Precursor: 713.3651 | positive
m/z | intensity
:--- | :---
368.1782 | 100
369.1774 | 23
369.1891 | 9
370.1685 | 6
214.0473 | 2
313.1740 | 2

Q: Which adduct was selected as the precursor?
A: [2M+Na]+
Q: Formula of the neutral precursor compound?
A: C19H27N3OS
Q: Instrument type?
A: Bruker timsTOF Pro 2
Q: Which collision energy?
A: 60 eV
Q: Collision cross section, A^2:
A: 271.9
